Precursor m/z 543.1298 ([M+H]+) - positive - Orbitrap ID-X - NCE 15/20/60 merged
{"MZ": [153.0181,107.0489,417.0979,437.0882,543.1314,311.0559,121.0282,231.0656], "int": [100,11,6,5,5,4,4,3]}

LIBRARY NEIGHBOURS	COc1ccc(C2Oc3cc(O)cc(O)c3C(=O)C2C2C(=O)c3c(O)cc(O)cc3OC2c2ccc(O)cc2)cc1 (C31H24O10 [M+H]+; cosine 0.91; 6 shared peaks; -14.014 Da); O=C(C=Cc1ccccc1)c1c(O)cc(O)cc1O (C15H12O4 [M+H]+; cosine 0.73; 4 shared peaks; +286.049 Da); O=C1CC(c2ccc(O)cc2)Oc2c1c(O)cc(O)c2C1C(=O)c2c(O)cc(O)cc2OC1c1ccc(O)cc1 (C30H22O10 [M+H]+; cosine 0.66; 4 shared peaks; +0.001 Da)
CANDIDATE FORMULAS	C15H23F5N6O8S (+1.3 ppm), C30H22O10 (+2.3 ppm), C33H28Cl2OS (-2.3 ppm), C22H26N2O12S (+3.5 ppm), C17H33Cl2FN4O6S2 (+4.2 ppm); 349 CHNOPSFCl formulas within 5 ppm
FORMULA	C30H22O10
CLASS	Phenylpropanoids and polyketides > Flavonoids > Biflavonoids and polyflavonoids
NP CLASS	Shikimates and Phenylpropanoids > Flavonoids
SMILES	O=C1c2c(O)cc(O)cc2OC(c2ccc(O)cc2)C1C1C(=O)c2c(O)cc(O)cc2OC1c1ccc(O)cc1
REPORTED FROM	Stellera chamaejasme, Wikstroemia sikokiana, Diphysa robinioides, Diphysa americana and others
